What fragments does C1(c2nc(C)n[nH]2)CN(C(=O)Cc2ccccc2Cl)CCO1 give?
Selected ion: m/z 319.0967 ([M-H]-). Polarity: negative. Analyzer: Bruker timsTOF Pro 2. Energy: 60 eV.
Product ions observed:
95.0494; 98
96.0575; 95 C4H6N3-
108.0572; 72 C5H6N3-
110.0362; 7 C4H4N3O-
120.0428; 2
121.0522; 100 C5H5N4-
122.0601; 75
135.0657; 3 C6H7N4-
137.0834; 73 C6H9N4-
149.0822; 3 C7H9N4-
149.0858; 2
167.0945; 43 C7H11N4O-
